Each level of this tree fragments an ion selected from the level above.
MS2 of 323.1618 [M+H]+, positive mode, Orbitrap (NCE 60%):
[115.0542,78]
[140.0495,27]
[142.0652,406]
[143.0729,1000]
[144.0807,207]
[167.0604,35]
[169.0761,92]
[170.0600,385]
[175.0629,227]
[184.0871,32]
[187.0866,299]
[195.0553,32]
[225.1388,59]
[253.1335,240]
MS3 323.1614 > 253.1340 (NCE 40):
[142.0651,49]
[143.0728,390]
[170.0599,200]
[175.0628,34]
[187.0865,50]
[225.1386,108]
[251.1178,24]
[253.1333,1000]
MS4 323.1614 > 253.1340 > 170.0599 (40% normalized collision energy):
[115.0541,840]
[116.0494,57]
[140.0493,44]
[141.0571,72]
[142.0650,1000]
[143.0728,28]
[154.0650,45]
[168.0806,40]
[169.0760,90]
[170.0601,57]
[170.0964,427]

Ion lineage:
C17H19N6O+ -(CH2N4)-> C16H17N2O+ -(C5H9N)-> C11H8NO+
FORMULA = C17H18N6O
SMILES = Cc1ccnc2ccc(C(=O)NC3(c4nn[nH]n4)CCCC3)cc12
